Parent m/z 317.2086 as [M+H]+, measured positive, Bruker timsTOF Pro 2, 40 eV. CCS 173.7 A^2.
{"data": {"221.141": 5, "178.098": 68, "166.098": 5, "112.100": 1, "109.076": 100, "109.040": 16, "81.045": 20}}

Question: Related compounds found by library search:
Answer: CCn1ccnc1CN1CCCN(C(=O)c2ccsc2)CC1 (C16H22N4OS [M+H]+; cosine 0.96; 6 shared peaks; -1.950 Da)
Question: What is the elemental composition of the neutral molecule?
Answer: C16H24N6O
Question: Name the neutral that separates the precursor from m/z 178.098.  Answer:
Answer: C7H13N3
Question: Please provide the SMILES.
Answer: CCn1ccnc1CN1CCCN(C(=O)c2ccnn2C)CC1
